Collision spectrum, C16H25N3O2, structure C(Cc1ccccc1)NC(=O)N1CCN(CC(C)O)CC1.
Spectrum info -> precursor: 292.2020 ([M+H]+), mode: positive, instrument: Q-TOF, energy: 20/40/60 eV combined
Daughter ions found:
strong (>30%): 145.135 [C7H17N2O+]
medium (5-30%): 98.097 [C6H12N+] 127.124 [C7H15N2+]
weak (<5%): 84.082 [C5H10N+] 105.071 [C8H9+]
CCS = 166.8
